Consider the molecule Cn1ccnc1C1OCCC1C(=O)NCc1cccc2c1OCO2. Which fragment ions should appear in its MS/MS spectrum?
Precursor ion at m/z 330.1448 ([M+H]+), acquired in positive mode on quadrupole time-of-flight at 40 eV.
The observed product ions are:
```text
{77.0390, 5} C6H5+,
{79.0548, 4} C6H7+,
{83.0609, 4} C4H7N2+,
{97.0288, 4} C5H5O2+,
{107.0609, 9} C6H7N2+,
{109.0404, 5} C5H5N2O+,
{111.0561, 12} C5H7N2O+,
{120.0689, 5} C7H8N2+,
{121.0763, 5} C7H9N2+,
{122.0846, 22} C7H10N2+,
{123.0923, 33} C7H11N2+,
{133.0767, 11} C8H9N2+,
{135.0451, 96} C8H7O2+,
{135.0928, 36} C8H11N2+,
{149.0718, 4} C8H9N2O+,
{151.0872, 3} C8H11N2O+,
{153.1031, 100} C8H13N2O+,
{161.0720, 6} C9H9N2O+,
{179.0827, 47} C9H11N2O2+
```
